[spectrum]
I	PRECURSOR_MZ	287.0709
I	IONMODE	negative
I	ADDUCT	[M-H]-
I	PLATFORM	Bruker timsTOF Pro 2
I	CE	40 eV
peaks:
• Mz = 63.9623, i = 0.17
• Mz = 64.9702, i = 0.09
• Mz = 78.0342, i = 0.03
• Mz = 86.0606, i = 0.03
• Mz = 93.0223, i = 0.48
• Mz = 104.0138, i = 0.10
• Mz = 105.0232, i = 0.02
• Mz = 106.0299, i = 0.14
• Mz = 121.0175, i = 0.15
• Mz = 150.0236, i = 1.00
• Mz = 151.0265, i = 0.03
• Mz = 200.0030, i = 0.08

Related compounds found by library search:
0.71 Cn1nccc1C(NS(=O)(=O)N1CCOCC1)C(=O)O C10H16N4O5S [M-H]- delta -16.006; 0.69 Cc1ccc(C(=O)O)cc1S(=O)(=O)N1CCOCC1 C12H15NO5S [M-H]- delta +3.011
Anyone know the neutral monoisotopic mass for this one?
288.0780
Possible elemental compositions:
C11H16N2O5S (+0.6 ppm), C9H18F2N2O2S2 (+1.4 ppm), C13H13N4O2P (+2.0 ppm), C10H14FN4O3P (-2.0 ppm), C12H18ClN2O2P (-4.4 ppm); 53 CHNOPSFCl formulas within 10 ppm
Identify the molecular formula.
C11H16N2O5S
Candidate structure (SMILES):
O=S(=O)(Nc1cccc(OC)c1O)N1CCOCC1
Compound:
N-(2-hydroxy-3-methoxyphenyl)morpholine-4-sulfonamide
